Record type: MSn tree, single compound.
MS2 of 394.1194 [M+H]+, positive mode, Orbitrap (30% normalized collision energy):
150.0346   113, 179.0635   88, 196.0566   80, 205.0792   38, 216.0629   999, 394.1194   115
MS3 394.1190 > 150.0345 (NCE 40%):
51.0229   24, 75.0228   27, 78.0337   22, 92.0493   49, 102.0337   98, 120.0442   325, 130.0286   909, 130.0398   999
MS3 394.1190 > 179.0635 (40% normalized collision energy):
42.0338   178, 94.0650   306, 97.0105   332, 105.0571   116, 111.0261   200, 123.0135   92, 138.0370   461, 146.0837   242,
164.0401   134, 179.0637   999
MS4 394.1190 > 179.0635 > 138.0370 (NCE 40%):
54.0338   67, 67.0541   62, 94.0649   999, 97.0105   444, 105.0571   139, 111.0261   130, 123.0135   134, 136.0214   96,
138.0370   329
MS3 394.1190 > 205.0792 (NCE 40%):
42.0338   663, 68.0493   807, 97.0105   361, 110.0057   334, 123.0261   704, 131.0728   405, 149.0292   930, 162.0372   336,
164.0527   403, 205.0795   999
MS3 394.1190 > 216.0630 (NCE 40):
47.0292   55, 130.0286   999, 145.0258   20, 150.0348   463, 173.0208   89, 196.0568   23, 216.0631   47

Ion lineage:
C19H19F3N3OS+ -(C11H14F2N2S)-> C8H5FNO+
C19H19F3N3OS+ -(C10H8F3NO)-> C9H11N2S+ -(C2H3N)-> C7H8NS+
C19H19F3N3OS+ -(C8H6F3NO)-> C11H13N2S+
C19H19F3N3OS+ -(C9H10N2S)-> C10H9F3NO+
- Based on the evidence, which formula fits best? C19H18F3N3OS
- Annotation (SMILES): Cc1nn(CCNC(=O)c2ccccc2C(F)(F)F)c(C)c1-c1cccs1
